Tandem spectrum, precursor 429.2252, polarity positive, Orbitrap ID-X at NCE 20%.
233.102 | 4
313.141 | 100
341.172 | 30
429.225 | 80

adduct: [M+Na]+
neutral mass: 406.2355
formula: C23H34O6
class: Lipids and lipid-like molecules > Prenol lipids > Terpene lactones
smiles: C=C1C(=O)OC2CC(C)=C(C(C)CCCOC(C)=O)C(OC(=O)CC(C)CC)C12
